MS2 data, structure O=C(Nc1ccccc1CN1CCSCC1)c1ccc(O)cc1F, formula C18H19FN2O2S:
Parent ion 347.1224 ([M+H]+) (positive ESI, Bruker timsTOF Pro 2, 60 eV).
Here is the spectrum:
77.039 155
78.035 28
83.030 96
104.050 181
106.066 173
111.025 79
125.040 26
132.045 999
139.019 953
Ion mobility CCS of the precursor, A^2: 180.2
